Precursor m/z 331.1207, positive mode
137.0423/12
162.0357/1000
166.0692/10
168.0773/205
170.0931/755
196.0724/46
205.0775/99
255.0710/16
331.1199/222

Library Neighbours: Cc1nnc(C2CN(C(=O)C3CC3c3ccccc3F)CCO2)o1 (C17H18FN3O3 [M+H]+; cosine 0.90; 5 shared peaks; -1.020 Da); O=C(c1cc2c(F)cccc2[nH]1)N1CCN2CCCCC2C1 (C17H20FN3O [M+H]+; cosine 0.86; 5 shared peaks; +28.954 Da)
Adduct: [M+H]+
Formula: C16H15FN4O3
Fragments: 205.0775 C11H10FN2O+; 168.0773 C7H10N3O2+; 162.0357 C9H5FNO+
Rdbe: 11
Groups: amide, benzene ring, indole, morpholine, aryl fluoride
Smiles: Cc1nnc(C2CN(C(=O)c3cc4c(F)cccc4[nH]3)CCO2)o1
Instrument: Bruker timsTOF Pro 2
Collision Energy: 20 eV
Ccs: 174.6
